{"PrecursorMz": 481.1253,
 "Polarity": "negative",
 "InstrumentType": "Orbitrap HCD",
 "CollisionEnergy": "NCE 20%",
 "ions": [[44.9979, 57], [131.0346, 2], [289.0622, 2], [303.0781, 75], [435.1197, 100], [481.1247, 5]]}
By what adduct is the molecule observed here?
[M+HCOO]-
Formula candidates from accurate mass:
C16H18ClFN10O2 (-3.6 ppm), C22H25ClO7 (-4.1 ppm), C14H19F3N8O3S (+4.1 ppm); 133 CHNOPSFCl formulas within 5 ppm
Provide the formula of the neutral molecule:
C22H25ClO7
Write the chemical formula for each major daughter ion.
435.1197 C22H24ClO7-; 303.0781 C17H16ClO3-
Elucidated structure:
CCOc1ccc(Cc2cc(C34OCC(CO)(O3)C(O)C(O)C4O)ccc2Cl)cc1
Proposed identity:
Ertugliflozin
